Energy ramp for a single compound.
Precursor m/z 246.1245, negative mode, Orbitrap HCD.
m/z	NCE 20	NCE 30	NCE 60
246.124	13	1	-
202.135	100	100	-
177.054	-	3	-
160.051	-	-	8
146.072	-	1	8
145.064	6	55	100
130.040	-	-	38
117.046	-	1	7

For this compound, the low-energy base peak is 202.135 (C12H16N3-) and the high-energy base peak is 145.064 (C8H7N3-).
Question: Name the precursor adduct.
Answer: [M-H]-
Question: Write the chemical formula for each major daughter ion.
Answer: 202.135 C12H16N3-, 145.064 C8H7N3-, 130.040 C7H4N3-
Question: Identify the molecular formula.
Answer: C13H17N3O2
Question: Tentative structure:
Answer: Cc1cc(C(=O)O)c2c(C)nn(C(C)(C)C)c2n1
